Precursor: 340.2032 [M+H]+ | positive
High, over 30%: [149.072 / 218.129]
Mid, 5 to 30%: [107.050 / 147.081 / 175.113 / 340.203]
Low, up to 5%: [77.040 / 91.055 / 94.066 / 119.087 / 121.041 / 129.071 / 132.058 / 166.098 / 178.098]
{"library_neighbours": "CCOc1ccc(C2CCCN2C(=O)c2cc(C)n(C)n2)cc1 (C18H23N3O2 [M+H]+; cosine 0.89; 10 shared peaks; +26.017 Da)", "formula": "C20H25N3O2", "rdbe": "10", "smiles": "CCOc1ccc(C2CCCN2C(=O)c2[nH]nc3c2CCCC3)cc1", "instrument": "Bruker timsTOF Pro 2", "collision_energy": "20/40/60 eV combined", "ccs": "187.4"}
